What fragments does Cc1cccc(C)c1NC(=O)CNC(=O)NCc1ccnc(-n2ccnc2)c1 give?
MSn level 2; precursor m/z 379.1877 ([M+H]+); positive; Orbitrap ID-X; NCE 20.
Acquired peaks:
strong (>30%): 201.0771 379.1875
medium (5-30%): 122.0964 179.1180
weak (<5%): 175.0980 230.1038 256.1449 258.0986
